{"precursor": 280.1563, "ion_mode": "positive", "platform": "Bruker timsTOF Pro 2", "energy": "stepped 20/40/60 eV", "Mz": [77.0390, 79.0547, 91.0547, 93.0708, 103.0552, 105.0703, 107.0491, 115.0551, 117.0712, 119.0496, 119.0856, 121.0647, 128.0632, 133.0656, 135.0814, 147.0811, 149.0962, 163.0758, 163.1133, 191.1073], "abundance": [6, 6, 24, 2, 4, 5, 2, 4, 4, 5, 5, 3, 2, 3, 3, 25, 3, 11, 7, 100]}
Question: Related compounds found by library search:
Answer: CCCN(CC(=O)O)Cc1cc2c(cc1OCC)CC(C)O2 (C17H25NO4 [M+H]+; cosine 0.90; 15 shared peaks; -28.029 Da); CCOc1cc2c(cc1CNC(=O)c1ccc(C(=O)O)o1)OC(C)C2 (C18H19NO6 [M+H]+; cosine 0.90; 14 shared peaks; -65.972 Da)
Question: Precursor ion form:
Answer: [M+H]+
Question: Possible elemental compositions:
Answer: C16H17N5 (+2.2 ppm), C15H21NO4 (+7.0 ppm), C13H23F2NOS (+7.8 ppm); 14 CHNOPSFCl formulas within 10 ppm
Question: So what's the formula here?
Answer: C15H21NO4
Question: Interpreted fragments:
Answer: 191.1073 C12H15O2+, 163.1133 C11H15O+, 163.0758 C10H11O2+, 147.0811 C10H11O+, 119.0856 C9H11+, 105.0703 C8H9+, 91.0547 C7H7+, 77.0390 C6H5+
Question: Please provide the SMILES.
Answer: O=C(O)CN(C)Cc1cc2c(cc1OCC)CC(C)O2
